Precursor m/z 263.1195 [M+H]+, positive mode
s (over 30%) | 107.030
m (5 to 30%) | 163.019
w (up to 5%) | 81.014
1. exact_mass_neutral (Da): 262.1118
2. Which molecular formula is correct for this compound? C14H15FN2O2
3. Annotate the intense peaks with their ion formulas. 163.019 C9H4FO2+, 107.030 C7H4F+
4. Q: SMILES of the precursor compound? CC1CN(C(=O)c2cc3cc(F)ccc3o2)CCN1
5. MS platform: Bruker timsTOF Pro 2
6. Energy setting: 60 eV
7. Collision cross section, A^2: 166.6
